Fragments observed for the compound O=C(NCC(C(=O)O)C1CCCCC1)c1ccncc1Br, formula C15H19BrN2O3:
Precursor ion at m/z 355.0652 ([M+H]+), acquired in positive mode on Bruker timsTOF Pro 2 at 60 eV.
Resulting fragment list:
<mz_values>156.953 212.967 184.947 79.042 78.034 184.971 183.939</mz_values>
<intensity_values>100 15 12 9 7 6 2</intensity_values>
Collision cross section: 180.6
